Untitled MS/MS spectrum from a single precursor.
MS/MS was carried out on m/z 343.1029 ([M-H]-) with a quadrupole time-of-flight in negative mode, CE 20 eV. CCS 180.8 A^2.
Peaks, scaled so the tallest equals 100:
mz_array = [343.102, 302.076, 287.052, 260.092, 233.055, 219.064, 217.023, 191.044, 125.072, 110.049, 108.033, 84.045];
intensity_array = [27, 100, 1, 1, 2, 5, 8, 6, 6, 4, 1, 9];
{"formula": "C14H15F3N4O3", "smiles": "n1cc(NC(=O)N(C)c2c(C)noc2C)ccc1OCC(F)(F)F"}
